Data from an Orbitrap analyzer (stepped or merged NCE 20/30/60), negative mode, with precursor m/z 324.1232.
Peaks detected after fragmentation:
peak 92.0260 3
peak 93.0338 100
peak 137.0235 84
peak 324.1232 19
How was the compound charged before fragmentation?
[M-H]-
Neutral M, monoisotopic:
325.1314
Candidate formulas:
C14H19F4NO3 (+1.1 ppm), C19H19NO4 (-2.9 ppm), C11H21ClFN5O3 (-3.7 ppm); 25 CHNOPSFCl formulas within 5 ppm
Best-fit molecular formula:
C19H19NO4
Which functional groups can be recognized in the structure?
carboxylic acid, amide, benzene ring
Can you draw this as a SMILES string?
O=C(O)c1ccc(OCCNC(=O)C2CCc3ccccc32)cc1
